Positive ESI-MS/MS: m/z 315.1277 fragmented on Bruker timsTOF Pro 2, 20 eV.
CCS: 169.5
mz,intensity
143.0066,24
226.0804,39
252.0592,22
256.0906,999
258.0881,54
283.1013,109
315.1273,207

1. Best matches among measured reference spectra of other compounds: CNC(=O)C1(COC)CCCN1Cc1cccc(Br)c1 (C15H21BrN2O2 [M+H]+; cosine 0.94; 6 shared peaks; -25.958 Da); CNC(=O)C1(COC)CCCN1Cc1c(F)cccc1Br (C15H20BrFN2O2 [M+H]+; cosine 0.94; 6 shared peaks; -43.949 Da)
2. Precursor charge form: [M+H]+
3. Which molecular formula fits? C15H20ClFN2O2
4. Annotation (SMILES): C1CCN(Cc2cccc(Cl)c2F)C1(COC)C(=O)NC
